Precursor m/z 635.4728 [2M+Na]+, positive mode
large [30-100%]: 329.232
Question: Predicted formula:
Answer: C17H30N4O
Question: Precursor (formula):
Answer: C34H60N8NaO2+
Question: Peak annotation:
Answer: 329.232 C17H30N4NaO+
Question: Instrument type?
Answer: Bruker timsTOF Pro 2
Question: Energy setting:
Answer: 40 eV
Question: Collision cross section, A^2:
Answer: 265.0
